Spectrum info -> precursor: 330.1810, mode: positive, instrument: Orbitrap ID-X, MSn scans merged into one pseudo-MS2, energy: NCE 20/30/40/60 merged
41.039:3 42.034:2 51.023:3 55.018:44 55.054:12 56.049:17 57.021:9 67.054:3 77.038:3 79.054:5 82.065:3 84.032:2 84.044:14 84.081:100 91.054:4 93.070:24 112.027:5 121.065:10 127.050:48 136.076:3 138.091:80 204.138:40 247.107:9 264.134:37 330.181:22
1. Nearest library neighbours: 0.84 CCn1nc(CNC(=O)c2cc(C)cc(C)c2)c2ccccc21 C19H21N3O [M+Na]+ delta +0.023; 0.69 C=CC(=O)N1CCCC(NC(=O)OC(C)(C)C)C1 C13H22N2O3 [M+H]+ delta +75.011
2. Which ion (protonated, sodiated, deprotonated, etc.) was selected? [M+H]+
3. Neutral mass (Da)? 329.1739
4. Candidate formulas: C18H23N3O3 (-0.7 ppm), C9H25FN7O3P (-1.0 ppm), C10H25ClFN7O2 (-1.5 ppm), C14H27F3NO2P (+1.7 ppm), C11H29ClN5O2P (-3.1 ppm); 17 CHNOPSFCl formulas within 5 ppm
5. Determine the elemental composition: C18H23N3O3
6. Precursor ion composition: C18H24N3O3+
7. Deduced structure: COc1cnc(OC2CCN(C(=O)C3CC4C=CC3C4)CC2)nc1
